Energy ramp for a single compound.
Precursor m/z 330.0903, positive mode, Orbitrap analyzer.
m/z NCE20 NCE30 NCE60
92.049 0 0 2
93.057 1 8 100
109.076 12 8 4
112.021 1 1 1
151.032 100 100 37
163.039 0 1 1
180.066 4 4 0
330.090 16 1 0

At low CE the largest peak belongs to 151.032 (C7H7N2S+); by high CE, 93.057 (C6H7N+) is largest.
Question: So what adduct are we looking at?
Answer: [M+H]+
Question: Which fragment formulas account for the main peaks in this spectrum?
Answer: 151.032 C7H7N2S+, 109.076 C6H9N2+, 93.057 C6H7N+
Question: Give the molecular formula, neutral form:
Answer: C16H15N3O3S
Question: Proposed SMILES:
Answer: N(C(=O)c1cccc(C(=O)OC)c1)C(=S)NCc1cccnc1
